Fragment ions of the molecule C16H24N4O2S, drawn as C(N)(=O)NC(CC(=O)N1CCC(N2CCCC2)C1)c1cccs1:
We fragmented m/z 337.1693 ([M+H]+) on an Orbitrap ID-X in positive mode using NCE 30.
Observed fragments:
# m/e, Int.
137.006, 0.29
139.087, 0.12
139.123, 0.10
141.139, 0.34
167.118, 0.62
206.064, 0.21
208.079, 0.05
277.137, 1.00
